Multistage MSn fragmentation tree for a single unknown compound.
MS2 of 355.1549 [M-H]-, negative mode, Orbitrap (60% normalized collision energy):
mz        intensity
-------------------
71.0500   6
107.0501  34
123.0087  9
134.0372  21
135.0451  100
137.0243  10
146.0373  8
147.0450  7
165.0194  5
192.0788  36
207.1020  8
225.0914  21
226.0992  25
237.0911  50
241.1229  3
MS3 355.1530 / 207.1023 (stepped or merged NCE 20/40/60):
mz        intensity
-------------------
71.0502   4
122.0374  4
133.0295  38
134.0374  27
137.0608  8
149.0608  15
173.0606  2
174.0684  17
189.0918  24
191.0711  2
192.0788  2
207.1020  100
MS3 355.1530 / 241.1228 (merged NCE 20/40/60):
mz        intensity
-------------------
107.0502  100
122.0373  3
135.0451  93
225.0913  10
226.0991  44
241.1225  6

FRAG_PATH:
C21H23O5-, minus C9H8O2 gives C12H15O3-
C21H23O5-, minus C5H6O3 gives C16H17O2-
1. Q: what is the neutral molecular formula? C21H24O5
2. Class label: Phenylpropanoids and polyketides > Stilbenes
3. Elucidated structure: COc1cc(CCc2ccccc2)c(C(=O)O)c2c1CC(C(C)(C)O)O2
